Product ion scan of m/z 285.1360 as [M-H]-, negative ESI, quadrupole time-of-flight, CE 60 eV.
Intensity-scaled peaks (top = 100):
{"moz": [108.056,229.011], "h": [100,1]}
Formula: C15H18N4O2
Fragments: 108.056 C5H6N3-
Groups: amide, phenol, benzene ring, pyrrolidine
Smiles: Cc1nc(C2CCN(C(=O)c3ccc(C)c(O)c3)C2)n[nH]1
